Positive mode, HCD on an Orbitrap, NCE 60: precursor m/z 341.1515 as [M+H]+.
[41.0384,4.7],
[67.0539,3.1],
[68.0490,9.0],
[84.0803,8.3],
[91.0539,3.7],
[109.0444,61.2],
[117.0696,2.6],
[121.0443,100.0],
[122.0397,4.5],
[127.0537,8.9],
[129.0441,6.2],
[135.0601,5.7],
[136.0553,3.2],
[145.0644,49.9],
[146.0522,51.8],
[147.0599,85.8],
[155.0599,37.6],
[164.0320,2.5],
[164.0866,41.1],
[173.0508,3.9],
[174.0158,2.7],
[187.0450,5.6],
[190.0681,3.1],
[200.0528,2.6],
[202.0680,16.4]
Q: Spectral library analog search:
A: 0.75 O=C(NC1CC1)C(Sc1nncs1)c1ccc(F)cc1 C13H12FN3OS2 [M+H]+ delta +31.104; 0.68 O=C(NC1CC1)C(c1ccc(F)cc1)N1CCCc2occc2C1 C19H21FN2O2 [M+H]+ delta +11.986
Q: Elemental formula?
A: C17H17FN6O
Q: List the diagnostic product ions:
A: 109.0444 = fluorobenzyl, 91.0539 = benzyl/tropylium
Q: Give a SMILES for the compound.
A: Cn1cc(-c2cn(C(C(=O)NC3CC3)c3ccc(F)cc3)nn2)cn1
